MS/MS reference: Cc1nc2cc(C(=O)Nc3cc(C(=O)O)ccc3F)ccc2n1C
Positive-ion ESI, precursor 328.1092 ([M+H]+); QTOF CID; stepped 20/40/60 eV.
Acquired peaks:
(328.110, 100) C17H15FN3O3+; (152.053, 49); (173.071, 48) C10H9N2O+; (146.084, 33) C9H10N2+; (145.076, 29) C9H9N2+; (147.092, 23) C9H11N2+; (118.065, 21); (91.054, 14); (106.065, 11); (310.101, 9) C17H13FN3O2+; (131.061, 8) C8H7N2+; (175.087, 8) C10H11N2O+; (290.094, 7); (262.098, 7); (203.081, 5); (104.050, 4); (132.068, 4) C8H8N2+; (285.107, 4); (154.049, 4); (220.108, 3)
